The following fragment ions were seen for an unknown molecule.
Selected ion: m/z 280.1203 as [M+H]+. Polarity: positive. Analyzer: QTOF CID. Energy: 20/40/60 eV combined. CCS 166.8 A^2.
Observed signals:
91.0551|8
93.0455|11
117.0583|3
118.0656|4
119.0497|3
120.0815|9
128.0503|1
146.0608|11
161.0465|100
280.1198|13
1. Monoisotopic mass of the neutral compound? 279.1120
2. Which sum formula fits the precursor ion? C15H14N5O+
3. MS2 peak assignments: 161.0465 C7H5N4O+; 146.0608 C9H8NO+; 120.0815 C8H10N+; 118.0656 C8H8N+; 117.0583 C8H7N+; 91.0551 C7H7+
4. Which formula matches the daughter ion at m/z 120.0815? C8H10N+
5. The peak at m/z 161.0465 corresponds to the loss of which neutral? C8H9N
6. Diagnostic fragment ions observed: 91.0551 = benzyl/tropylium
7. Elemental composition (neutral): C15H13N5O
8. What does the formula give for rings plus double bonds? 12
9. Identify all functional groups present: urea; benzene ring; pyridine
10. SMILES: O=C(Nc1nnc2ccccn12)N1Cc2ccccc2C1
11. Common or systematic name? N-{[1,2,4]triazolo[4,3-a]pyridin-3-yl}-2,3-dihydro-1H-isoindole-2-carboxamide
